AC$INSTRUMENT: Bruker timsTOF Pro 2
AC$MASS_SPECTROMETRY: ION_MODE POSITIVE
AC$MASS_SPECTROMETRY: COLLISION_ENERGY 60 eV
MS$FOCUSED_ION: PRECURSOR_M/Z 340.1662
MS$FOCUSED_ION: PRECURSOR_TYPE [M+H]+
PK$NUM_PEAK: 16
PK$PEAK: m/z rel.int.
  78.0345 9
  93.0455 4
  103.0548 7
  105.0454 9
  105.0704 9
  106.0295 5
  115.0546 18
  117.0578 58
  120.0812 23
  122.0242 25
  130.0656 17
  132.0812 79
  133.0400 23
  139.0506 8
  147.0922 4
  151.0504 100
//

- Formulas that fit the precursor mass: C19H21N3O3 (+1.9 ppm), C11H22F5N3O3 (+2.3 ppm), C14H21F4N3O2 (+5.7 ppm), C12H18FN9O2 (+6.4 ppm); 44 CHNOPSFCl formulas within 10 ppm
- Chemical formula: C19H21N3O3
- What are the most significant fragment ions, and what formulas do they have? 151.0504 C7H7N2O2+; 133.0400 C7H5N2O+; 132.0812 C9H10N+; 130.0656 C9H8N+; 122.0242 C6H4NO2+; 120.0812 C8H10N+; 117.0578 C8H7N+; 115.0546 C9H7+
- What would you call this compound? ethyl 6-(5-acetamido-1,2,3,4-tetrahydroisoquinolin-2-yl)pyridine-3-carboxylate
- Inferred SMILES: CCOC(=O)c1ccc(N2CCc3c(cccc3NC(C)=O)C2)nc1
